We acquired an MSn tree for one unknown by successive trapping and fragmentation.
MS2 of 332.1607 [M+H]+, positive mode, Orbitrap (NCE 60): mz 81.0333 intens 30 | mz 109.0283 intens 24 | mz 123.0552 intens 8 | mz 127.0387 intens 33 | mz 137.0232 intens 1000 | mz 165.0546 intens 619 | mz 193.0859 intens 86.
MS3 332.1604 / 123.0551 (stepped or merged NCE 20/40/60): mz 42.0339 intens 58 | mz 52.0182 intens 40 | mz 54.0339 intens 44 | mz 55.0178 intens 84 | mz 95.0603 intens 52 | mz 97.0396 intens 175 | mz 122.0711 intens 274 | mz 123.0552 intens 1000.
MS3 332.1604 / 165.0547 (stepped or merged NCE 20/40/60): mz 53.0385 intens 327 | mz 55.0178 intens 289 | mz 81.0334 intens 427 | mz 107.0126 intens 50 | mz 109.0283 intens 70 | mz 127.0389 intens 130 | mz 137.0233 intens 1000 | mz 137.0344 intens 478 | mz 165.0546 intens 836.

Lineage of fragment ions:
C17H22N3O4+, minus C11H15NO3 gives C6H7N2O+
C17H22N3O4+, minus C8H13N3O gives C9H9O3+
{"formula": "C17H21N3O4", "smiles": "c1(=O)cccnn1CCNC(=O)c1ccc(OCC)c(OCC)c1"}
